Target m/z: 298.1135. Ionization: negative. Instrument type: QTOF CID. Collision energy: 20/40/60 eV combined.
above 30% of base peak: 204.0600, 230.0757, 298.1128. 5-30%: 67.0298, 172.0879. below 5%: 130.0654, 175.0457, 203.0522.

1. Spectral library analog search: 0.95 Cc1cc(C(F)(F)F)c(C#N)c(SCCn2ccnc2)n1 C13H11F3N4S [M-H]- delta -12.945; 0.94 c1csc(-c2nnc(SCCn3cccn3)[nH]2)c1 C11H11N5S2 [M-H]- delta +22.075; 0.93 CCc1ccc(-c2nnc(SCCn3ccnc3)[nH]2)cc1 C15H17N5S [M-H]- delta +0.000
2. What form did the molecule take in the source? [M-H]-
3. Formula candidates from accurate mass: C15H17N5S (+1.0 ppm), C13H24Cl2FNO (-3.7 ppm), C17H15F2N3 (-8.8 ppm); 29 CHNOPSFCl formulas within 10 ppm
4. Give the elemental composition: C15H17N5S
5. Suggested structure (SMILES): CCc1ccc(-c2nnc(SCCn3cccn3)[nH]2)cc1
6. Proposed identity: 3-(4-ethylphenyl)-5-{[2-(1H-pyrazol-1-yl)ethyl]sulfanyl}-4H-1,2,4-triazole
